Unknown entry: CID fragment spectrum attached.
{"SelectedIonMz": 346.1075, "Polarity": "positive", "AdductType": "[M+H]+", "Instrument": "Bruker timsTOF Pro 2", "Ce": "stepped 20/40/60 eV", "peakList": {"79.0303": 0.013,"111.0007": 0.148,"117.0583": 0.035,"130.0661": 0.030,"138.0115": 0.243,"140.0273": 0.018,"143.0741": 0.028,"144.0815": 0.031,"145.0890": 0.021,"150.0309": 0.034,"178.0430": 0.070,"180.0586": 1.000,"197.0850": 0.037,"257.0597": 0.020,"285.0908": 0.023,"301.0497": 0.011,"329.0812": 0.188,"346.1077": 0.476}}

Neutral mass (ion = [M+H]+): 346.1075 - 1.0073 = 345.1002 Da.
Formula: C16H16ClN5O2, +2.8 ppm, RDBE 11 (one of 80 candidates at 10 ppm).
Sub-formulas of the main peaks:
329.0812 C16H14ClN4O2+, loss of ammonia (H3N)
180.0586 C10H11ClN+, loss of C6H6N4O2
178.0430 C10H9ClN+, loss of C6H8N4O2
138.0115 C7H5ClN+, loss of C9H12N4O2
111.0007 C6H4Cl+, loss of C10H13N5O2
Record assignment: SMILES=NC(=O)c1nccnc1C(=O)NC1CCN(c2ccc(Cl)cc2)C1; formula=C16H16ClN5O2
